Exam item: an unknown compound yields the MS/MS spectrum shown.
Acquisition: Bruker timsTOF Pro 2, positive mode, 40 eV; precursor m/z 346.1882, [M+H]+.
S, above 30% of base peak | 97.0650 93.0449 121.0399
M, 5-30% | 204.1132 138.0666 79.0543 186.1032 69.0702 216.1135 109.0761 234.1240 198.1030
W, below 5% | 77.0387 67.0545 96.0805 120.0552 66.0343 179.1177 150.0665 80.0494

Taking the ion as [M+H]+, the neutral mass is 346.1882 - 1.0073 = 345.1809 Da.
36 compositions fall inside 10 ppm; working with C17H23N5O3 (+2.4 ppm; RDBE 9).
Sub-formulas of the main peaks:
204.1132 C11H14N3O+, loss of C6H10N2O2
186.1032 C11H12N3+, loss of C6H12N2O3
138.0666 C6H8N3O+, loss of C11H16N2O2
121.0399 C6H5N2O+, loss of C11H19N3O2
97.0650 C6H9O+, loss of C11H15N5O2
93.0449 C5H5N2+, loss of C12H19N3O3
79.0543 C6H7+, loss of C11H17N5O3
Conclusion: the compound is Cc1cnc(C(=O)NC(c2nc(C(C)C)no2)C2CCOCC2)cn1, formula C17H23N5O3.
Note: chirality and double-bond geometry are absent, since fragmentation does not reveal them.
